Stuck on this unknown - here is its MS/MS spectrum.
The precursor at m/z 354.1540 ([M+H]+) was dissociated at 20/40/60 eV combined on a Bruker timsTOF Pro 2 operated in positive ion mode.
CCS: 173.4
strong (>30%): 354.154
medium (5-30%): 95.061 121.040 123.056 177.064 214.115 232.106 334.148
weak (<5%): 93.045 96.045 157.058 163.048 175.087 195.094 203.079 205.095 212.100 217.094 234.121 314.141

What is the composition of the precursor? C16H19F3N5O+. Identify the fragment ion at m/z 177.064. C7H8F3N2+. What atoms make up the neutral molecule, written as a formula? C16H18F3N5O. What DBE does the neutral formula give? 9. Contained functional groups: amide, piperidine, imidazole, trifluoromethyl. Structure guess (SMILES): Cc1nnccc1C(=O)N1CCCC(c2nc(C(F)(F)F)cn2C)C1.
